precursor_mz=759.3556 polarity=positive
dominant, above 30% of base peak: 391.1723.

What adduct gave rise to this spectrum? [2M+Na]+
Which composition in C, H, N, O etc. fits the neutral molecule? C18H23F3N4O
Which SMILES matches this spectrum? c1(C)cc(C(=O)Nc2cnn(CC(F)(F)F)c2)c(C)n1C1CCCCC1
Instrument: Bruker timsTOF Pro 2
Collision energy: 60 eV
CCS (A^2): 282.4
